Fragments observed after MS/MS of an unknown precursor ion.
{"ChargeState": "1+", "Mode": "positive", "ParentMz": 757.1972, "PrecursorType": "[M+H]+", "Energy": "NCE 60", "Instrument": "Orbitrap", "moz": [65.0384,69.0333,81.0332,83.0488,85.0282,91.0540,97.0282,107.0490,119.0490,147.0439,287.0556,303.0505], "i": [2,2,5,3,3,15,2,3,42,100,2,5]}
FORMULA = C36H36O18
NAME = Variabiloside E
SMILES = C1(C)OC(OCC2OC(Oc3c(-c4ccc(O)c(O)c4)oc4cc(O)cc(O)c4c3=O)C(O)C(O)C2OC(=O)C=Cc2ccc(O)cc2)C(O)C(O)C1O
